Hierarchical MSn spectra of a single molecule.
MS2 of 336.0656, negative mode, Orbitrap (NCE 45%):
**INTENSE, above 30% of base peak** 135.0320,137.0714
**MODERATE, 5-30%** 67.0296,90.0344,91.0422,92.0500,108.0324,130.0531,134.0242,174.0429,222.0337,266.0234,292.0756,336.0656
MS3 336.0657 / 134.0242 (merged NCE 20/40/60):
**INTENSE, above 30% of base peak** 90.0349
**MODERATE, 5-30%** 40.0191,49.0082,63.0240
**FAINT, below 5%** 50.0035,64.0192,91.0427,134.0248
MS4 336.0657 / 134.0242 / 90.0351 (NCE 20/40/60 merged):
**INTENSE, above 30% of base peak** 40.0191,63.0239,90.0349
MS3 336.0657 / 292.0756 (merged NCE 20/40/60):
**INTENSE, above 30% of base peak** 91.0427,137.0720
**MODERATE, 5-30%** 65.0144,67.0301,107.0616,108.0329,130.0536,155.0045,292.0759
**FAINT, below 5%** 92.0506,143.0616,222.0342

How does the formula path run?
C14H14N3O5S-, minus C7H10N2O3S gives C7H4NO2-, minus CO2 gives C6H4N-
C14H14N3O5S-, minus CO2 gives C13H14N3O3S-
ADDUCT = [M-H]-
FORMULA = C14H15N3O5S
SMILES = O=C(O)c1ccc(NS(=O)(=O)c2cnn(C3CCOC3)c2)cc1
